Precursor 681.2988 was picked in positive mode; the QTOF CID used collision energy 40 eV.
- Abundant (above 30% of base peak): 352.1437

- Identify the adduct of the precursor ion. [2M+Na]+
- What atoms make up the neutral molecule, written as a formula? C18H20FN3O2
- Product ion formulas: 352.1437 C18H20FN3NaO2+
